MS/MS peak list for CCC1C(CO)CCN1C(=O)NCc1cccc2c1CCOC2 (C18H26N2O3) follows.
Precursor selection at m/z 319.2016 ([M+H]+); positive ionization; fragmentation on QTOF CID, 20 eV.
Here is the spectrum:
**big peaks (above 30% of base peak)** 319.202; 130.123
**mid-size peaks (5-30%)** 156.103; 147.081; 138.092
**small peaks (below 5%)** 95.086; 112.113
